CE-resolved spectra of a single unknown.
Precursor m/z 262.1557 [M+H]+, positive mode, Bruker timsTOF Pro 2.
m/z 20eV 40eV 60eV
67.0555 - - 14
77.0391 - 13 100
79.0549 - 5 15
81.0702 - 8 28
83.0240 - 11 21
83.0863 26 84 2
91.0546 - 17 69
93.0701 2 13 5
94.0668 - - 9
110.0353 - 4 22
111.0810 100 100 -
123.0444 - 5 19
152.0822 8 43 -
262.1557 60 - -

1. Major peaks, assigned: 152.0822 C7H10N3O+; 110.0353 C4H4N3O+; 83.0863 C6H11+; 83.0240 C3H3N2O+; 81.0702 C6H9+; 67.0555 C5H7+
2. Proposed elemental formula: C14H19N3O2
3. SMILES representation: CCCc1nc(-c2noc(C3CC3CCC)n2)co1
